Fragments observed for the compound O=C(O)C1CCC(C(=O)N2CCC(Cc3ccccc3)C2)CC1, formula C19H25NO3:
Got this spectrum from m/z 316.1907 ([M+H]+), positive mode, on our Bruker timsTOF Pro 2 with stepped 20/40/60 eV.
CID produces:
- dominant, over 30%: 91.054 [C7H7+] 117.070 [C9H9+] 145.102 [C11H13+] 270.186 [C18H24NO+] 298.181 [C19H24NO2+] 316.191 [C19H26NO3+]
- intermediate, 5 to 30%: 81.070 [C6H9+] 105.070 [C8H9+] 115.054 [C9H7+] 128.062 [C10H8+] 130.078 [C10H10+] 143.086 [C11H11+] 160.113 [C11H14N+] 162.128 [C11H16N+] 188.108 [C12H14NO+] 216.140 [C14H18NO+]
- minor, up to 5%: 79.055 [C6H7+] 103.055 [C8H7+] 131.085 [C10H11+] 170.098 [C12H12N+]
Ion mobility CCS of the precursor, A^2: 175.8
